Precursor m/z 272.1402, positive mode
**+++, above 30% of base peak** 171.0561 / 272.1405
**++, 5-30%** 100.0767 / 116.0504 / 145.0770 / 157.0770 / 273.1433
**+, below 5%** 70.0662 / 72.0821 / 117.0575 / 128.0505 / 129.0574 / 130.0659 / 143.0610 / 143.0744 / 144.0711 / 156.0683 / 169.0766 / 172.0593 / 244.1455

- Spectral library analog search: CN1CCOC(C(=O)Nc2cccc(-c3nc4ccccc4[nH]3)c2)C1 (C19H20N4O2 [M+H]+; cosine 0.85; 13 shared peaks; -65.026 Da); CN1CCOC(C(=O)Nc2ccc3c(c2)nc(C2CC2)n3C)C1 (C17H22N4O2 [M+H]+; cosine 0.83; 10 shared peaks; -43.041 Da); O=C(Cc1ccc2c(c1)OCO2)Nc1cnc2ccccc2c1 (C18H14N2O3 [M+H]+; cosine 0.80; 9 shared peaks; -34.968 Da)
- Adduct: [M+H]+
- Candidate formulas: C7H19ClFN7O (+2.1 ppm), C15H17N3O2 (+3.1 ppm), C14H22ClNO2 (-3.6 ppm), C7H22ClN7S (-6.2 ppm), C11H23ClFNO3 (-7.8 ppm); 18 CHNOPSFCl formulas within 10 ppm
- Formula: C15H17N3O2
- Anyone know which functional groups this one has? amide; tertiary amine; benzene ring; pyridine; morpholine
- Suggested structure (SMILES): CN1CCOC(C(=O)Nc2cccc3cnccc23)C1
- Instrument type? Bruker timsTOF Pro 2
- Which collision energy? 20/40/60 eV combined
